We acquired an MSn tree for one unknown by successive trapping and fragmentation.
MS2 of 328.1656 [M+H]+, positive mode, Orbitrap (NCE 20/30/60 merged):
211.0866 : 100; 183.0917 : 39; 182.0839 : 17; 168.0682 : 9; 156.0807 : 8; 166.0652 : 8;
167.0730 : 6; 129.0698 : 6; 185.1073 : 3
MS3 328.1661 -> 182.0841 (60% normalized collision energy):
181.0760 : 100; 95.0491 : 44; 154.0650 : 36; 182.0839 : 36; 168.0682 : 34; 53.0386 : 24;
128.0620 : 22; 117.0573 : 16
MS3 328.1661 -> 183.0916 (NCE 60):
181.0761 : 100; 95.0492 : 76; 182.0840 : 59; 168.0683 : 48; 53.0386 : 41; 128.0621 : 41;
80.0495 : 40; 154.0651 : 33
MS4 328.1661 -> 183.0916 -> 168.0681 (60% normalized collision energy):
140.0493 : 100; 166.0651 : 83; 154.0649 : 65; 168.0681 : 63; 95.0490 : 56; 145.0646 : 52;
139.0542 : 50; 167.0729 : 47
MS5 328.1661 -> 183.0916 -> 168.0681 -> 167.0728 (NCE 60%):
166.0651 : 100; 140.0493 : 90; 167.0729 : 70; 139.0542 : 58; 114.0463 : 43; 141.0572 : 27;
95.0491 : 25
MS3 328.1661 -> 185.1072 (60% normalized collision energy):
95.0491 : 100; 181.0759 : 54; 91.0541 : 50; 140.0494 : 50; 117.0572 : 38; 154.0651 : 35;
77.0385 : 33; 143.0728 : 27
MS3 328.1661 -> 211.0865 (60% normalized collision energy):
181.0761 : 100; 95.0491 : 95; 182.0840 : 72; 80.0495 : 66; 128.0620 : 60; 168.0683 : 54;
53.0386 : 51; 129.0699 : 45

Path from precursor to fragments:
C18H22N3O3+ -(C6H12NO3)-> C12H10N2+
C18H22N3O3+ -(C6H11NO3)-> C12H11N2+ -(CH3)-> C11H8N2+
C18H22N3O3+ -(C6H9NO3)-> C12H13N2+
C18H22N3O3+ -(C5H11NO2)-> C13H11N2O+
FORMULA	C18H21N3O3
SMILES	C1COCC(CNC(=O)c2cnn(-c3ccccc3)c2C2CC2)O1
